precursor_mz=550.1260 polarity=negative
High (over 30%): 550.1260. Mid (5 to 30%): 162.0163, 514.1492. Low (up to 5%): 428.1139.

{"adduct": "[M+Cl]-", "neutral_mass": "515.1587", "formula": "C27H25ClF3N3O2", "fragments": "514.1492 C27H24ClF3N3O2-", "class": "Phenylpropanoids and polyketides / Stilbenes", "smiles": "FC(F)(F)c1ccc(OC(C)(C)C(=O)NC(C)C(Cc2ccc(Cl)cc2)c2cccc(C#N)c2)nc1", "instrument": "Orbitrap ID-X", "collision_energy": "NCE 15"}
